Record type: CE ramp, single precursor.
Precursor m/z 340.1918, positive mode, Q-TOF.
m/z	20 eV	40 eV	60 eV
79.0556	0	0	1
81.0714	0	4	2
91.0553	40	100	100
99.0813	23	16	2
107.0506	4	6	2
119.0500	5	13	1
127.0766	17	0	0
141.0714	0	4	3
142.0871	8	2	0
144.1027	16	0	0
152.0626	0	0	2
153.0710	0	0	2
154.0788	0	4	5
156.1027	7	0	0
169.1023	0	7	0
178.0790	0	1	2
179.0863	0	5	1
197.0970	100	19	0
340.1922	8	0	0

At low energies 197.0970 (C14H13O+) dominates the spectrum; 91.0553 (C7H7+) does so at high energies.
Question: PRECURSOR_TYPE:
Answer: [M+H]+
Question: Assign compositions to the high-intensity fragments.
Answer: 197.0970 C14H13O+, 144.1027 C7H14NO2+, 127.0766 C7H11O2+, 119.0500 C8H7O+, 99.0813 C6H11O+, 91.0553 C7H7+
Question: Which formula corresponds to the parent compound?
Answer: C21H25NO3
Question: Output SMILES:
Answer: c1ccc(OCc2ccccc2)c(CNC(=O)C2(C)CCOCC2)c1
